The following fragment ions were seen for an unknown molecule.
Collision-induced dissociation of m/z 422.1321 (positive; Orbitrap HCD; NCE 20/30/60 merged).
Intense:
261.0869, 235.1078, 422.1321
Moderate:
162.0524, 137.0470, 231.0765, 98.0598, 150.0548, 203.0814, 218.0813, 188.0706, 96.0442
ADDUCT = [M+H]+
FORMULA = C20H18F3N3O4
SMILES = O=C(NCC1CC(=O)N(c2ccc3c(c2)OCO3)C1)Nc1cccc(C(F)(F)F)c1
